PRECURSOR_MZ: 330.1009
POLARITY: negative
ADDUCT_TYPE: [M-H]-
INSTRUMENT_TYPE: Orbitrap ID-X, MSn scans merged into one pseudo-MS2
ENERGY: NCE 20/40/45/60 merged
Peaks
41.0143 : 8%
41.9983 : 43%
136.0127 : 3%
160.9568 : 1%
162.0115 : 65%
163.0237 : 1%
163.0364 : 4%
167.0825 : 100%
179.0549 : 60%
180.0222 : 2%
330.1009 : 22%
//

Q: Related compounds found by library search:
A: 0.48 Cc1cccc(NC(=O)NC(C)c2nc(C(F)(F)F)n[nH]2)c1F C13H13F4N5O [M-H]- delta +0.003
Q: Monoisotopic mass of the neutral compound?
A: 331.1088
Q: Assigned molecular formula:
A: C17H18ClN3O2
Q: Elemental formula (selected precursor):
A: C17H17ClN3O2-
Q: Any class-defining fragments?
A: 41.9983 = cyanate
Q: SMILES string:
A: NC(=O)C1(NC(=O)c2ccc(Cl)c3ncccc23)CCCCC1
Q: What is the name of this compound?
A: N-(1-carbamoylcyclohexyl)-8-chloroquinoline-5-carboxamide
